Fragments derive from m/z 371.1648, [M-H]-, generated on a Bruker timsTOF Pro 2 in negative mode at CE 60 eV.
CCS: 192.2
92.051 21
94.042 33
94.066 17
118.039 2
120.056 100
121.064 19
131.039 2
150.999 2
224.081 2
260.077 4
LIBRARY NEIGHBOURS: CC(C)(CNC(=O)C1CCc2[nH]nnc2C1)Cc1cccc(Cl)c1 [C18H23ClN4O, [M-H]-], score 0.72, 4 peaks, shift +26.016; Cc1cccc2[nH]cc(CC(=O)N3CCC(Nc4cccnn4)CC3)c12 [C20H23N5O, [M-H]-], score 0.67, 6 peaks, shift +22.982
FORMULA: C20H25ClN4O
FRAGMENTS: 120.056 C6H6N3-; 94.042 C4H4N3-
SMILES: O=C(NC(c1cccc(Cl)c1)C1CCCCC1)C1CCc2[nH]nnc2C1
